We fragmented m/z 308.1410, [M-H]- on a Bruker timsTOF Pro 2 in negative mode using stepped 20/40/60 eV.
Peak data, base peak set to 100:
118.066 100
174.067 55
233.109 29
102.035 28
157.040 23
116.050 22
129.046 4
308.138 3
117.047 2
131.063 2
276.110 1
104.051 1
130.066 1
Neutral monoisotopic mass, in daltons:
309.1477
What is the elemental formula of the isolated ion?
C18H18N3O2-
Exercise: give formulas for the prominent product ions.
233.109 C16H13N2-, 174.067 C9H8N3O-, 157.040 C9H5N2O-, 118.066 C8H8N-, 102.035 C7H4N-
Can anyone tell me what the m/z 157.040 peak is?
C9H5N2O-
To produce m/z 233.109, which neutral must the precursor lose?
C2H5NO2
Which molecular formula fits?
C18H19N3O2
Rings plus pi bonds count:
11
What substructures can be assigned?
methoxy, nitrile, urea, benzene ring
Enter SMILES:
COC(CNC(=O)NCc1ccc(C#N)cc1)c1ccccc1
